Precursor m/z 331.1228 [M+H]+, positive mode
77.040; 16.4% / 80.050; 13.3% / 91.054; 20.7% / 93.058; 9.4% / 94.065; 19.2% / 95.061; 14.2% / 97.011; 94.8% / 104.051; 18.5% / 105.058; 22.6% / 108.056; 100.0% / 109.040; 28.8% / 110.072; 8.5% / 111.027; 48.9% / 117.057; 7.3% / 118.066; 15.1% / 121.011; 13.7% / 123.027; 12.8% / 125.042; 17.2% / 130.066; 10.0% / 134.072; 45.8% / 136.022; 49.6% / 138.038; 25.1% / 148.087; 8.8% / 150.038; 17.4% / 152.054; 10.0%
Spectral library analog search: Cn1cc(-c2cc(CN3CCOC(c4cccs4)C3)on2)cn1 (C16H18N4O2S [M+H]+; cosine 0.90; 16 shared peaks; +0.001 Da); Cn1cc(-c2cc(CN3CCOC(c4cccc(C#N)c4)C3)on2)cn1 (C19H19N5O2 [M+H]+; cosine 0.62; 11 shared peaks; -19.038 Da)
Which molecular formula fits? C16H18N4O2S
State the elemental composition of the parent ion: C16H19N4O2S+
Connectivity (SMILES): c1(C2CN(Cc3cc(-c4cnn(C)c4)no3)CCO2)ccsc1
MS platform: Bruker timsTOF Pro 2
CE: 60 eV
CCS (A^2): 186.7
